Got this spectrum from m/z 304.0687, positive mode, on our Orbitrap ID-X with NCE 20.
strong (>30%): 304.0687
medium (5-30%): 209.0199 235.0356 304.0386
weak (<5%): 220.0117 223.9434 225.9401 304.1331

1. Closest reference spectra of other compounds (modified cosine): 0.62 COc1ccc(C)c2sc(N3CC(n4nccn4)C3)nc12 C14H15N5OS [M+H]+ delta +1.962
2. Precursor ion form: [M+H]+
3. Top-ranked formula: C13H13N5S2
